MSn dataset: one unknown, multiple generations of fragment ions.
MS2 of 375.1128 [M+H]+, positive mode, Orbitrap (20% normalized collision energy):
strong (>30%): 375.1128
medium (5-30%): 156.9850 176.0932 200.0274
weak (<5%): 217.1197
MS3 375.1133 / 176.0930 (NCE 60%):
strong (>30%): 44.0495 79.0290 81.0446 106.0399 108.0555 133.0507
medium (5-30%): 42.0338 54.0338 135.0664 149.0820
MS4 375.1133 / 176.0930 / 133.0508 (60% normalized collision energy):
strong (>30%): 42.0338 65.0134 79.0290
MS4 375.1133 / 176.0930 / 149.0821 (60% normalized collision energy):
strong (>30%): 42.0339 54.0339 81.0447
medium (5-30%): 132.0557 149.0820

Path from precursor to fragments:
C17H17ClFN6O+, minus C9H7ClFNO gives C8H10N5+, minus C2H5N gives C6H5N4+
C17H17ClFN6O+, minus C9H7ClFNO gives C8H10N5+, minus CHN gives C7H9N4+
- State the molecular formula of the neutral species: C17H16ClFN6O
- Best-matching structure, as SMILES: C1CN(c2ncnc3c2ncn3C)CCN1C(=O)c1ccc(Cl)cc1F
